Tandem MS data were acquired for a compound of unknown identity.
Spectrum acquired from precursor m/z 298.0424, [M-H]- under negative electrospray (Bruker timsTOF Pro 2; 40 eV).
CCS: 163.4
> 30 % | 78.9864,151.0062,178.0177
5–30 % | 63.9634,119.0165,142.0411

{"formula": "C12H14ClN3O2S", "smiles": "CC(Nc1ncc(C#N)cc1Cl)C1(S(C)(=O)=O)CC1", "name": "5-chloro-6-{[1-(1-methanesulfonylcyclopropyl)ethyl]amino}pyridine-3-carbonitrile"}
